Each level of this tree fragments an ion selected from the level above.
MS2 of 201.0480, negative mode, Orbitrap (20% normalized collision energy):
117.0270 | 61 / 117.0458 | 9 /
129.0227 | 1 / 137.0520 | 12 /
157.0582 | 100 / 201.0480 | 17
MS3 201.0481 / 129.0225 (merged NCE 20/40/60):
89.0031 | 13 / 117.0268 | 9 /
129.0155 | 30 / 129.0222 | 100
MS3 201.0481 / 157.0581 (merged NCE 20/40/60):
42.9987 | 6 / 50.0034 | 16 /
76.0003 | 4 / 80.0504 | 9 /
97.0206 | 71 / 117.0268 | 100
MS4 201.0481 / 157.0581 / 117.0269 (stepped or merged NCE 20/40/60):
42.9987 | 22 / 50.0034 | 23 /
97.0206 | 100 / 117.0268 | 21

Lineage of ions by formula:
C8H7F2N2O2-, minus CO2 gives C7H7F2N2-, minus C3H4 gives C4H3F2N2-
- By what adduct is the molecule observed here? [M-H]-
- Formula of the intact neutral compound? C8H8F2N2O2
- Putative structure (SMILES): O=C(O)c1cn(C2CC2)nc1C(F)F
